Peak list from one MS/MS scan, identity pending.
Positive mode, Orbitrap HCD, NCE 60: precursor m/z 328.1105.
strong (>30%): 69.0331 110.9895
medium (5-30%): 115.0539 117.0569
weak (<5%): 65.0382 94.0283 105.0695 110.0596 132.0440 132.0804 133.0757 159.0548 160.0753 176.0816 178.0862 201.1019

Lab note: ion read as [M+H]+, so M = 328.1105 - 1.0073 = 327.1032 Da.
Candidates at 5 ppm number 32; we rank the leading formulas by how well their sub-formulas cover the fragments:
C10H14FN9OS +1.9 ppm, 100%
C17H17N3O2S -2.8 ppm, 100%
C8H19FN7O2PS -3.2 ppm, 98%
C9H19ClFN7OS -3.7 ppm, 91%
C12H17F4N3OS +1.2 ppm, 88%
Candidate C17H17N3O2S preferred (-2.8 ppm, RDBE 11); candidates such as C10H14FN9OS achieve the same coverage only with more heteroatom kinds.
Identify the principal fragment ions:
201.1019 C12H13N2O+, loss of C5H5NOS
160.0753 C10H10NO+, loss of C7H8N2OS
132.0804 C9H10N+, loss of C8H8N2O2S
132.0440 C8H6NO+, loss of C9H12N2OS
117.0569 C8H7N+, loss of C9H11N2O2S
110.9895 C5H3OS+, loss of C12H15N3O
69.0331 C4H5O+, loss of C13H13N3OS
Q: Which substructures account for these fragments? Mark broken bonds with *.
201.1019 *N=C(C)c1cccc(NC(=O)C2CC2)c1
160.0753 *c1cccc(NC(=O)C2CC2)c1
117.0569 *N=C(C)c1cccc(*)c1
110.9895 *C(=O)c1cccs1
Spectrum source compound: CC(=NNC(=O)c1cccs1)c1cccc(NC(=O)C2CC2)c1, C17H17N3O2S.
